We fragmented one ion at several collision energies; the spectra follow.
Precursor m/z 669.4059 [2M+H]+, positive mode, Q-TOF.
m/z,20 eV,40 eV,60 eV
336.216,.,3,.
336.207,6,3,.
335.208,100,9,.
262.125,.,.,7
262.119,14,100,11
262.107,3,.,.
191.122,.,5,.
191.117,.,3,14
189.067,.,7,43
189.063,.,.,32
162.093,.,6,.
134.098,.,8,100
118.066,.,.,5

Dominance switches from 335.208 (C17H27N4O3+) to 134.098 (C9H12N+) across the collision energy range.
What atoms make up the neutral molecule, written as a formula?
C17H26N4O3
Assigned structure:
CC(C)CNC(=O)NC(=O)CNC(C(=O)N(C)C)c1ccccc1
